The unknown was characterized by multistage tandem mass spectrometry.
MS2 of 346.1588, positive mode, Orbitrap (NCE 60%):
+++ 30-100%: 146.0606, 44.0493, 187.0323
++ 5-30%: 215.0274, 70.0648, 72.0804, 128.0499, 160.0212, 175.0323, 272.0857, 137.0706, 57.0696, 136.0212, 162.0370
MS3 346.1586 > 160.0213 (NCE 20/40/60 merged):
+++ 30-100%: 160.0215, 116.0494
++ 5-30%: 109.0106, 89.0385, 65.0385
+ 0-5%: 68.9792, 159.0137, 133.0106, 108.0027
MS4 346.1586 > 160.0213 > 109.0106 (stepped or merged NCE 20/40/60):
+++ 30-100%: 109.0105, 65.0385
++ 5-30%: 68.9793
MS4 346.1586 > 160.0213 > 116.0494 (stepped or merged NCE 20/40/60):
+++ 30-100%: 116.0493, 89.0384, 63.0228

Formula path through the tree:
C18H24N3O2S+ -(C9H18N2O2)-> C9H6NS+ -(C3HN)-> C6H5S+
C18H24N3O2S+ -(C9H18N2O2)-> C9H6NS+ -(CS)-> C8H6N+
Q: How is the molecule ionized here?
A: [M+H]+
Q: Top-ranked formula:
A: C18H23N3O2S
Q: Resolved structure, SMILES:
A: c1ccc2nc(C3=C(N)N(CCCOCCCC)CC3=O)sc2c1
Q: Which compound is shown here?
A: (Chimeric precursor selection)
